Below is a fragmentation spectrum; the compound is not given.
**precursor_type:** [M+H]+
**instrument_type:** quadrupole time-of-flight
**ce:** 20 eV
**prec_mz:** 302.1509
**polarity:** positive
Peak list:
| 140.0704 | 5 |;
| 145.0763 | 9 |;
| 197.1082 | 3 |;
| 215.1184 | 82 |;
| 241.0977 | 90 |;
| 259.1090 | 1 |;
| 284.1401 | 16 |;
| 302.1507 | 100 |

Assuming [M+H]+, subtracting the adduct gives 302.1509 - 1.0073 = 301.1436 Da for the neutral.
How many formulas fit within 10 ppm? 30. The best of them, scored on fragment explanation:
C8H21ClFN7O2 +2.3 ppm, 94%
C16H19N3O3 +3.3 ppm, 97%
C9H16FN9O2 +8.4 ppm, 91%
Result: C16H19N3O3 (+3.3 ppm, RDBE 9). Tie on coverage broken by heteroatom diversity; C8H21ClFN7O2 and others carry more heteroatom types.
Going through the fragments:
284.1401 C16H18N3O2+, loss of water (H2O)
241.0977 C14H13N2O2+, loss of C2H7NO
215.1184 C13H15N2O+, loss of C3H5NO2
145.0763 C9H9N2+, loss of C7H11NO3
140.0704 C7H10NO2+, loss of C9H10N2O
Verdict: O=C(NCCO)C1CCOC1c1nccn1-c1ccccc1 (formula C16H19N3O3).
